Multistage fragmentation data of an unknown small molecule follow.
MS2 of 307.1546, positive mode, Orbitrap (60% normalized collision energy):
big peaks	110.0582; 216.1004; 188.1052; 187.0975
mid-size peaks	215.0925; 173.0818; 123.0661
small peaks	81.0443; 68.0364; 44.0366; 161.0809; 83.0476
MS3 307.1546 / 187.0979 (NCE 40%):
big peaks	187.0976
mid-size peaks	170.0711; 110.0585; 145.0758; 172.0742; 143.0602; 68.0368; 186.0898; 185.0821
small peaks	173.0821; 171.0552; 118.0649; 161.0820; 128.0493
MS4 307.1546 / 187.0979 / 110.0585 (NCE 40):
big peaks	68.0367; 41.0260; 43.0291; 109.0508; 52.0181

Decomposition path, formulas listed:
C18H19N4O+, minus C8H8O gives C10H11N4+, minus C6H5 gives C4H6N4+
{"adduct": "[M+H]+", "formula": "C18H18N4O", "smiles": "C(c1ccc(OCc2ccccc2)cc1)c1cnc(N)nc1N"}
